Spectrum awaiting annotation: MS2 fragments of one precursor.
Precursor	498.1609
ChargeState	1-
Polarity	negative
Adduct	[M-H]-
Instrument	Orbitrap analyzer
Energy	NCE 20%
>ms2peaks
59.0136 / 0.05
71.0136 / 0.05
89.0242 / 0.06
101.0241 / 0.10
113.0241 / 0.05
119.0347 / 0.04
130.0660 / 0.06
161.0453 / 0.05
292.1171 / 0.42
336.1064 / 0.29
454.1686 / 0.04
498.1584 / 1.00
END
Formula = C22H29NO12
Smiles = O=C(O)Cc1cn(C2OC(CO)C(O)C(O)C2OC2OC(CO)C(O)C(O)C2O)c2ccccc12
